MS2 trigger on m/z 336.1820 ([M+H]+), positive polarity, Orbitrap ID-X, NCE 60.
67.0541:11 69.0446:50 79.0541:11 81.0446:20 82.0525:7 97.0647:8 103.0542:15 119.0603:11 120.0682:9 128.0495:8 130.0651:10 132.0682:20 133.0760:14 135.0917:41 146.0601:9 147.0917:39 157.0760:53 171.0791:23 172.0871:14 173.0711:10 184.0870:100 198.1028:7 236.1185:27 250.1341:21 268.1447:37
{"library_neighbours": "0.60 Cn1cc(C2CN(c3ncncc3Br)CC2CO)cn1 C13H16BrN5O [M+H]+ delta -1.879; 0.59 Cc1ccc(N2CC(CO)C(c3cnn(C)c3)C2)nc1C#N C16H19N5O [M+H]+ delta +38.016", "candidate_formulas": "C19H21N5O (+0.3 ppm), C15H26FNO6 (+0.9 ppm), C11H25N7O3S (+2.3 ppm); 14 CHNOPSFCl formulas within 5 ppm", "formula": "C19H21N5O", "fragments": "184.0870 C11H10N3+; 157.0760 C10H9N2+; 69.0446 C3H5N2+", "smiles": "OC(c1ncc[nH]1)C1CCN(c2cnc(-c3ccccc3)cn2)CC1"}
